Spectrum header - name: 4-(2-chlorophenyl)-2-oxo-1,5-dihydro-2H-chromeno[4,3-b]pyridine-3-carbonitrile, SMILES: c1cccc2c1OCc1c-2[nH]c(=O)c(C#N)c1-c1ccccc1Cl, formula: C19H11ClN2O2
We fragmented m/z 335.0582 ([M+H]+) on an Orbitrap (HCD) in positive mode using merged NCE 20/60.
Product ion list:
```text
mz 118.0409 abund 11
mz 254.0836 abund 5
mz 271.0866 abund 14
mz 272.0945 abund 4
mz 299.0814 abund 8
mz 300.0893 abund 4
mz 307.0633 abund 5
mz 335.0580 abund 100
```
